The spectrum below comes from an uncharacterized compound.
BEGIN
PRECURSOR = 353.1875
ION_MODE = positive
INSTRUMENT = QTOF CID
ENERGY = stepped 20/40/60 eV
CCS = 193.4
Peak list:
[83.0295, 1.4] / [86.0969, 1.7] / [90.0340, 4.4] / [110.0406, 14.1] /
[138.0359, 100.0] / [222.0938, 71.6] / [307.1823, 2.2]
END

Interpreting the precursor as [M+H]+ gives M = 353.1875 - 1.0073, i.e. 352.1802 Da.
10 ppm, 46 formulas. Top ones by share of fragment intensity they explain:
C18H25FN2O4 +1.1 ppm, 100%
C19H26F2N2S +5.0 ppm, 99%
C18H28N2O3S -5.2 ppm, 99%
C11H22F2N8O3 +5.5 ppm, 98%
C18H26ClFN4 -7.9 ppm, 100%
C18H25FN2O4 and C18H26ClFN4 explain the fragments about equally well. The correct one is C18H25FN2O4 (+1.1 ppm, RDBE 7).
Interpreting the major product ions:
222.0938 C12H13FNO2+, loss of C6H13NO2
138.0359 C7H5FNO+, loss of C11H21NO3
110.0406 C6H5FN+, loss of C12H21NO4
90.0340 C6H4N+, loss of C12H22FNO4
Final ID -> CCC(C)C(NC(=O)c1ccc(NC(=O)CC(C)C)c(F)c1)C(=O)O | C18H25FN2O4
